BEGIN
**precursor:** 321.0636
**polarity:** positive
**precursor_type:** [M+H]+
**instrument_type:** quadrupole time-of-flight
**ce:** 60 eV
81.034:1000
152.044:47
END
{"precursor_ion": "C11H12F3N4O2S+", "formula": "C11H11F3N4O2S", "rdbe": "7", "smiles": "O=C(CSc1nncn1CC(F)(F)F)NCc1ccco1"}
